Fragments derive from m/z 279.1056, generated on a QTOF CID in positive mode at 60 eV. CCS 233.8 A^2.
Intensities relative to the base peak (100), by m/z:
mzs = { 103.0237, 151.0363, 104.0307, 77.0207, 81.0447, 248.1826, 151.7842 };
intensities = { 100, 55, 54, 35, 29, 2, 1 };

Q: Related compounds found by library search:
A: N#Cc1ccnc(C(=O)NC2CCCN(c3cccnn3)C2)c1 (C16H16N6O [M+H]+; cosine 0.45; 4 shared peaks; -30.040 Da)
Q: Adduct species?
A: [M+H]+
Q: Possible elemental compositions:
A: C10H13F3N4O2 (-2.6 ppm), C7H14F4N4O3 (-6.8 ppm), C10H18F4O2S (+7.0 ppm), C7H15ClN8O2 (-8.4 ppm); 27 CHNOPSFCl formulas within 10 ppm
Q: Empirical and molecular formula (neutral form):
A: C10H13F3N4O2
Q: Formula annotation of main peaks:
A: 81.0447 C4H5N2+
Q: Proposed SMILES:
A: CC(=O)NC(C)C(=O)Nc1cc(C(F)(F)F)n(C)n1
Q: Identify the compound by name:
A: 2-acetamido-N-[1-methyl-5-(trifluoromethyl)-1H-pyrazol-3-yl]propanamide
